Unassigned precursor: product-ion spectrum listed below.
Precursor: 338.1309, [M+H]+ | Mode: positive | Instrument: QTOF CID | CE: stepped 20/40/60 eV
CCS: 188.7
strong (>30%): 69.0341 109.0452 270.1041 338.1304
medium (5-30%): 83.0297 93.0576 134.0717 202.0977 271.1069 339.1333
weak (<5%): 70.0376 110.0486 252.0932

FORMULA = C19H16FN3O2
RDBE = 13
GROUPS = amide; benzene ring; aryl fluoride
SMILES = O=C(Cc1cccc(F)c1)Nc1cccc(-c2noc(C3CC3)n2)c1
